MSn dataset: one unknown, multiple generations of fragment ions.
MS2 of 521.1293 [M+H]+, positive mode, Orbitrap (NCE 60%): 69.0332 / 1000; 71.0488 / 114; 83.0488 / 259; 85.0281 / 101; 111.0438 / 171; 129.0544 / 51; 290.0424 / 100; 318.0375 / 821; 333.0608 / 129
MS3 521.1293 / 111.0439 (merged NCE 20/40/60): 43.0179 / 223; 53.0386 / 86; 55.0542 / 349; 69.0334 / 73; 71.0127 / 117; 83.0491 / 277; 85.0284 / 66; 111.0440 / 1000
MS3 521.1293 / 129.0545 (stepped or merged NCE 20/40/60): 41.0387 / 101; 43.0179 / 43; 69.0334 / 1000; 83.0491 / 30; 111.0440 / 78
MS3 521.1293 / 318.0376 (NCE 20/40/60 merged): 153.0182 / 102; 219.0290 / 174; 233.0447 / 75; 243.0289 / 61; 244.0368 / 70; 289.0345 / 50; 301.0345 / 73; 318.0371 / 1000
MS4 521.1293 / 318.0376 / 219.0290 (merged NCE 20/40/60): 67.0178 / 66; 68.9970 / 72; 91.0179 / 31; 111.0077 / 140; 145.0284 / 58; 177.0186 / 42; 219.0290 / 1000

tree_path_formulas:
C24H25O13+, minus C18H18O11 gives C6H7O2+
C24H25O13+, minus C18H16O10 gives C6H9O3+
C24H25O13+, minus C9H15O5 gives C15H10O8+, minus C4H3O3 gives C11H7O5+
1. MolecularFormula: C24H24O13
2. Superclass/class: Flavonoid glycosides
3. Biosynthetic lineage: Shikimates and Phenylpropanoids > Flavonoids > Flavonols
4. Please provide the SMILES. COc1c(O)cc(-c2oc3cc(O)cc(O)c3c(=O)c2OC2OC(C)C(OC(C)=O)C(O)C2O)cc1O
